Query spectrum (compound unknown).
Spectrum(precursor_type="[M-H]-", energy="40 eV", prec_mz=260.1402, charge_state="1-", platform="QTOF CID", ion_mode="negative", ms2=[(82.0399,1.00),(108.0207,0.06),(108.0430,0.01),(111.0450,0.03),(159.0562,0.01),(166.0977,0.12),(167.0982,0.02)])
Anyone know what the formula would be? C14H19N3O2. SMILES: c1(C)ccc(Cn2nccc2NC(=O)CC(C)C)o1.
